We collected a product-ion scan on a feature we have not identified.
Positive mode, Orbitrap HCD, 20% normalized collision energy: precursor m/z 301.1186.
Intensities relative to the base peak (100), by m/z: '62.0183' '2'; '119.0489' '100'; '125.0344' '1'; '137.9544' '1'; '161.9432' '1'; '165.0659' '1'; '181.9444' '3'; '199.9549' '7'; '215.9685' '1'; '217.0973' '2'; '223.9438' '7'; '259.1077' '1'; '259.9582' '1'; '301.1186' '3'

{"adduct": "[M+H]+", "formula": "C16H16N2O4", "smiles": "N(N=C(C)c1c(O)cc(C)oc1=O)C(=O)c1cccc(C)c1"}
